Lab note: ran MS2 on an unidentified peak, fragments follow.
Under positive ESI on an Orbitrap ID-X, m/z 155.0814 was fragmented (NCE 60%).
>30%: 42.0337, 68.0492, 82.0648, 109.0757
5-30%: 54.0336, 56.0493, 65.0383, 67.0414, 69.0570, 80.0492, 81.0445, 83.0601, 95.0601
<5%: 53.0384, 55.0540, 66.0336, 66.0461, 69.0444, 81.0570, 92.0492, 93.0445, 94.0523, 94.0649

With [M+H]+ as the ion type, we get M = 155.0814 - 1.0073 = 154.0741.
Of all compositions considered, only C7H10N2O2 agrees within 5 ppm (error -0.7 ppm, RDBE 4).
Main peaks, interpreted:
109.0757 C6H9N2+, loss of formic acid (or H2O + CO) (CH2O2)
95.0601 C5H7N2+, loss of C2H4O2
94.0523 C5H6N2+, loss of C2H5O2
83.0601 C4H7N2+, loss of C3H4O2
81.0445 C4H5N2+, loss of C3H6O2
80.0492 C5H6N+, loss of C2H5NO2
66.0336 C4H4N+, loss of C3H7NO2
Substructure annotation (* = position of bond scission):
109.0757 *C(C)c1cnn(C)c1
83.0601 *c1cnn(C)c1
81.0445 *c1cnn(C)c1
Verdict: 2-(1-methyl-1H-pyrazol-4-yl)propanoic acid, formula C7H10N2O2, SMILES CC(C(=O)O)c1cnn(C)c1.
This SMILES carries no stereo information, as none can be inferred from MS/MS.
